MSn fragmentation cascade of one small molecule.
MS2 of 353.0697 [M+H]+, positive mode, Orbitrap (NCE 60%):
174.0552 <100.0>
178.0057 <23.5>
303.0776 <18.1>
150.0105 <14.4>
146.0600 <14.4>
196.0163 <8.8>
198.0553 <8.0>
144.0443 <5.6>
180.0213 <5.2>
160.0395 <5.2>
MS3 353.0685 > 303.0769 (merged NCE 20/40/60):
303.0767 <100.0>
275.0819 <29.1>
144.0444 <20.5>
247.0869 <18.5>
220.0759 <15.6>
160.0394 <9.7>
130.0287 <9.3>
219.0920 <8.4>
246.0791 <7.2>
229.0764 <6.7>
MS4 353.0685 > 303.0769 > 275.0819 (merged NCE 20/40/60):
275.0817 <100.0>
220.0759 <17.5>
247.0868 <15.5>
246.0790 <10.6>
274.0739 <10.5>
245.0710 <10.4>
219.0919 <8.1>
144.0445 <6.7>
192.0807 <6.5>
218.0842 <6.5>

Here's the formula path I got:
C19H14ClN2O3+ -(CH3Cl)-> C18H11N2O3+ -(CO)-> C17H11N2O2+
{"formula": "C19H13ClN2O3", "smiles": "Cn1c2c(c3cc(O)ccc31)C(=O)C(Nc1ccc(Cl)cc1)=CC2=O", "name": "Antifungal agent 1"}
